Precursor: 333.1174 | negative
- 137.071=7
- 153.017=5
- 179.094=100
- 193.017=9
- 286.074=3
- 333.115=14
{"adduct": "[M-H]-", "formula": "C16H16F2N4O2", "precursor_ion": "C16H15F2N4O2-", "smiles": "Nc1nc(O)cc(C2CCN(C(=O)Cc3cccc(F)c3F)C2)n1", "instrument": "Bruker timsTOF Pro 2", "collision_energy": "stepped 20/40/60 eV", "ccs": "184.7"}
